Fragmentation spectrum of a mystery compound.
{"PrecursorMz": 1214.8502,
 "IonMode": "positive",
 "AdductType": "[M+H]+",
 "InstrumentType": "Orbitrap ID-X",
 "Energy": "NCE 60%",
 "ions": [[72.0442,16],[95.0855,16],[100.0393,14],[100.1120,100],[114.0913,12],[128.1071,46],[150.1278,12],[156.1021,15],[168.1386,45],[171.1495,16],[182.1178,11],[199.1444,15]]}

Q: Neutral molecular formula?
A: C63H111N11O12
Q: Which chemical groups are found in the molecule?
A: lactam; alcohol
Q: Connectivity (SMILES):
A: C=CC=CCC(C)C(O)C1C(=O)NC(CC)C(=O)N(C)CC(=O)N(C)C(CC(C)C)C(=O)NC(C(C)C)C(=O)N(C)C(CC(C)C)C(=O)NC(C)C(=O)NC(C)C(=O)N(C)C(CC(C)C)C(=O)N(C)C(CC(C)C)C(=O)N(C)C(C(C)C)C(=O)N1C
Q: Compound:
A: Voclosporin
